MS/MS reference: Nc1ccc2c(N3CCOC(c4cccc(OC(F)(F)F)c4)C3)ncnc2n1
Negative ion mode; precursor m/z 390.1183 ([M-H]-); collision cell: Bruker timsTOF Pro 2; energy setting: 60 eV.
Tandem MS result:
84.991 (0.543) <CF3O->; 91.030 (0.172); 116.026 (0.465); 143.037 (0.278); 145.052 (0.208) <C7H5N4->; 157.052 (0.399) <C8H5N4->; 170.048 (0.220) <C8H4N5->; 171.054 (0.188); 172.063 (0.205) <C8H6N5->; 184.063 (1.000) <C9H6N5->; 186.079 (0.299) <C9H8N5->; 344.078 (0.288) <C16H9F3N5O->
Collision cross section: 194.1
